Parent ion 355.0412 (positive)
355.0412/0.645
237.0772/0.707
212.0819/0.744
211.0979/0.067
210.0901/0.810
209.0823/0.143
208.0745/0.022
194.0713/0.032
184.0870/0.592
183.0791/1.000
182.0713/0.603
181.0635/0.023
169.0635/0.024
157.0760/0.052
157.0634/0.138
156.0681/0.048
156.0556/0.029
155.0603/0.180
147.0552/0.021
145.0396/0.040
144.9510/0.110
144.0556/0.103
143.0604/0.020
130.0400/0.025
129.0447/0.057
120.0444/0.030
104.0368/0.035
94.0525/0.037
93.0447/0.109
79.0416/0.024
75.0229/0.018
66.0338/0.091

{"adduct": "[M+H]+", "neutral_mass": "354.0342", "formula": "C17H11ClN4OS", "smiles": "O=C(Nc1ccc(-c2nc3ccncc3[nH]2)cc1)c1cc(Cl)cs1", "instrument": "Orbitrap ID-X, MSn scans merged into one pseudo-MS2", "collision_energy": "NCE 20/40/60 merged"}
